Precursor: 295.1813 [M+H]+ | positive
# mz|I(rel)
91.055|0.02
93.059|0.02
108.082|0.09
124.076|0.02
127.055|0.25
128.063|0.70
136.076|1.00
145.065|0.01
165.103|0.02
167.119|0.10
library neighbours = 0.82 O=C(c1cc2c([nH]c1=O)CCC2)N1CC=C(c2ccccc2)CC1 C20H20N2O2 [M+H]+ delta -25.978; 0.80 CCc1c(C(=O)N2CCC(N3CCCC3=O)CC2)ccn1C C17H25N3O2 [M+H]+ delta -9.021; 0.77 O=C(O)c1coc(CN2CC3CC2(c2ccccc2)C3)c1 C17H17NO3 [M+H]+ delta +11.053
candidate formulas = C16H23FN2O2 (-1.1 ppm), C19H22N2O (+2.8 ppm), C17H27O2P (-2.9 ppm); 14 CHNOPSFCl formulas within 10 ppm
formula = C19H22N2O
precursor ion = C19H23N2O+
fragments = 136.076 C8H10NO+; 128.063 C10H8+; 127.055 C10H7+
smiles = n1cc(C)c(OC)c(C)c1CNC(CC#C)c1ccccc1
instrument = Bruker timsTOF Pro 2
collision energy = 40 eV
ccs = 171.1
